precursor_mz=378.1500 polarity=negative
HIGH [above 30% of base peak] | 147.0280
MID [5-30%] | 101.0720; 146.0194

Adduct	[M+HCOO]-
Neutral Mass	333.1511
Formula	C17H23N3O2S
Groups	amide; urea; benzene ring; thiophene
Smiles	CCNC(=O)NC(C)(C)C(=O)NCCc1csc2ccccc12
Instrument	Bruker timsTOF Pro 2
Collision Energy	60 eV
Ccs	191.9
